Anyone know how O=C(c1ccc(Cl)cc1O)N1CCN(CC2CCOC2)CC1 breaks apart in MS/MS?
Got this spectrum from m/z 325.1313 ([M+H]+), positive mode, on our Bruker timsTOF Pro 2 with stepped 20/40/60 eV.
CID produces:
72.985 26
99.001 123
99.093 122
126.996 80
154.990 694
171.150 999
325.133 591
